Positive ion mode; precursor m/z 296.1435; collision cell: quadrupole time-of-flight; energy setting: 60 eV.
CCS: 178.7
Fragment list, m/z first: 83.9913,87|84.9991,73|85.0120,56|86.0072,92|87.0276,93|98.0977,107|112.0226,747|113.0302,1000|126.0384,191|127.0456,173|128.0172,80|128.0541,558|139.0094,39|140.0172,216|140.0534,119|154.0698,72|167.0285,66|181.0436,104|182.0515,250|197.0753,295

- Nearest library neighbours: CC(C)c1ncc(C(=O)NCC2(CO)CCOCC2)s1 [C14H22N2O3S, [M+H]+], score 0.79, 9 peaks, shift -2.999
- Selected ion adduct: [M+H]+
- What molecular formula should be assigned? C14H21N3O2S
- Identify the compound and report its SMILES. c1nc(C(C)C)sc1C(=O)NC(C)C(=O)N1CCCC1
